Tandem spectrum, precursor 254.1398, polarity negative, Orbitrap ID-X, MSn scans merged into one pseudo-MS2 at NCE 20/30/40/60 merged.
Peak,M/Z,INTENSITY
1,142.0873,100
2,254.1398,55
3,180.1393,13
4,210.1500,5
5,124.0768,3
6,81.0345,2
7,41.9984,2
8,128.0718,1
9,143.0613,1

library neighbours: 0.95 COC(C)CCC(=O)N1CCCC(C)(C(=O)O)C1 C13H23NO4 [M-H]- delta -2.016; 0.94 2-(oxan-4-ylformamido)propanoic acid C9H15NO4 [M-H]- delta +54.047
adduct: [M-H]-
formula: C13H21NO4
neutral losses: CO2 (carbon dioxide) to 210.1500
groups: carboxylic acid, amide, piperidine
smiles: O=C(O)CC1CCN(C(=O)CC2CCCO2)CC1
name: 2-{1-[2-(oxolan-2-yl)acetyl]piperidin-4-yl}acetic acid
